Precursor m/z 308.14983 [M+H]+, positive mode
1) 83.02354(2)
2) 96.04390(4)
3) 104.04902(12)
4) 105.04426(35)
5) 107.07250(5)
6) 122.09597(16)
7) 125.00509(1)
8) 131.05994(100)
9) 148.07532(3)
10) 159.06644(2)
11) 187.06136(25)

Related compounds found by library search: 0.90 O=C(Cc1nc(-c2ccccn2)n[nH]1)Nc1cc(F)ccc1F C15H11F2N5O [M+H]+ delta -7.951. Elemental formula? C17H17N5O. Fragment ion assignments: 187.06136 C9H7N4O+; 122.09597 C8H12N+; 104.04902 C7H6N+. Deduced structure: Cc1cc(C)cc(NC(=O)Cc2nc(-c3ccccn3)n[nH]2)c1. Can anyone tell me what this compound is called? N~1~-(3,5-DIMETHYLPHENYL)-2-[3-(2-PYRIDYL)-1H-1,2,4-TRIAZOL-5-YL]ACETAMIDE. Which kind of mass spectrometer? Orbitrap ID-X. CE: NCE 60.
